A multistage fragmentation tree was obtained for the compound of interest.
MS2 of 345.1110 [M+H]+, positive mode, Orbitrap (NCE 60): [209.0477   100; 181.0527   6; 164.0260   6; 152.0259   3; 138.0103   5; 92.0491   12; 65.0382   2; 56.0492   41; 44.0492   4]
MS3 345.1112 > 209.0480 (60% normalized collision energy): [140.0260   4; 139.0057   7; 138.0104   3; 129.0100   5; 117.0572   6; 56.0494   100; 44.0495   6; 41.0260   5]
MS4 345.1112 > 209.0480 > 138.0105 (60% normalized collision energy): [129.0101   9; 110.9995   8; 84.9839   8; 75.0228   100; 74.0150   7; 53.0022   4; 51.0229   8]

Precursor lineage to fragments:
C17H18ClN4O2+ -(C7H8N2O)-> C10H10ClN2O+ -(C3H5NO)-> C7H5ClN+
Question: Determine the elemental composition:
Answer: C17H17ClN4O2
Question: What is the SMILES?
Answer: Clc1cccc(N2CCN(CC(=O)NCc3cccnc3)C2=O)c1
